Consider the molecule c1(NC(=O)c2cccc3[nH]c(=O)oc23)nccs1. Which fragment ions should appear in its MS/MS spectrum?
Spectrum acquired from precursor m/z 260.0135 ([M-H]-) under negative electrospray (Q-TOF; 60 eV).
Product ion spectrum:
strong (>30%): 99.003 134.025
medium (5-30%): 65.015 97.994 158.025 159.019
weak (<5%): 67.030 84.987 91.019
